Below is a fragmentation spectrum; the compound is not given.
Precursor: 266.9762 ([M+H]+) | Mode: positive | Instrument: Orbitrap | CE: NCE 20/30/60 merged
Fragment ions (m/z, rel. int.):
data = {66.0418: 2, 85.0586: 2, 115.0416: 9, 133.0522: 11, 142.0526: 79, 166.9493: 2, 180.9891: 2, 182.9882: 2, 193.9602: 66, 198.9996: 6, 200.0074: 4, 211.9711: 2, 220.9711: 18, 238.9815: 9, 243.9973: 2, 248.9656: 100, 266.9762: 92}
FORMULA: C10H7BrN2O2
SMILES: O=C(O)c1cccc(-n2cc(Br)cn2)c1
NAME: 3-(4-bromo-1H-pyrazol-1-yl)benzoic acid
